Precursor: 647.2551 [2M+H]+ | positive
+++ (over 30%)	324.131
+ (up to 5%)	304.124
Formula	C16H16F3N3O
Fragments	324.131 C16H17F3N3O+
Instrument	Bruker timsTOF Pro 2
Collision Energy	60 eV
Ccs	234.3
